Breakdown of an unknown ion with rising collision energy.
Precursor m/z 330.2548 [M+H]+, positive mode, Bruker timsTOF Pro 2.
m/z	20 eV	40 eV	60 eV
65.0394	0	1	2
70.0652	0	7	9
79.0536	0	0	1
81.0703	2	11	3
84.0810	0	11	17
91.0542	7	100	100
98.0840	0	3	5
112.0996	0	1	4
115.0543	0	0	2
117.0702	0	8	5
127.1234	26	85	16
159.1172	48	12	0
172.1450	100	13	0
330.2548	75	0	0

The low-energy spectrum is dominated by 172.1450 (C8H18N3O+), the high-energy spectrum by 91.0542 (C7H7+).
{"fragments": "172.1450 C8H18N3O+; 159.1172 C12H15+; 127.1234 C7H15N2+; 91.0542 C7H7+; 84.0810 C5H10N+; 81.0703 C6H9+", "formula": "C20H31N3O", "smiles": "CC(C(=O)NC1(c2ccccc2)CCCCC1)N1CCN(C)CC1", "name": "2-(4-methylpiperazin-1-yl)-N-(1-phenylcyclohexyl)propanamide"}
